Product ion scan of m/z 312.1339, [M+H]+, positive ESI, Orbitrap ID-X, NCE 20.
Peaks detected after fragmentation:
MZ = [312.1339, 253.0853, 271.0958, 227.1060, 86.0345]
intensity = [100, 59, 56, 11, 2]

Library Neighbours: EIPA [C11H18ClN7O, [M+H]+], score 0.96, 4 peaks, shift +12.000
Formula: C12H18ClN7O
Fragments: 253.0853 C11H14ClN4O+; 227.1060 C10H16ClN4+
Class: Pyrazines
Smiles: NC(N)=NC(=O)c1nc(Cl)c(N2CCCCCC2)nc1N
Name: n,n-hexamethyleneamiloride
